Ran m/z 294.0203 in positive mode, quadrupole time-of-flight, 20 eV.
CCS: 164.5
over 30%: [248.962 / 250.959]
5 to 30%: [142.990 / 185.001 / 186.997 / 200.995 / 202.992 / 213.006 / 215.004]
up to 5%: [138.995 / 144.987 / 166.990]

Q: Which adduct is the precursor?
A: [M+H]+
Q: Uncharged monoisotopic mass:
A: 293.0125
Q: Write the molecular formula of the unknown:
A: C10H12ClNO5S
Q: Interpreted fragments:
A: 248.962 C8H6ClO5S+, 185.001 C8H6ClO3+
Q: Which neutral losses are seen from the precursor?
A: C2H7N (dimethylamine or ethylamine) to 248.962
Q: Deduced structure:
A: CCNS(=O)(=O)c1ccc(OCC(=O)O)c(Cl)c1
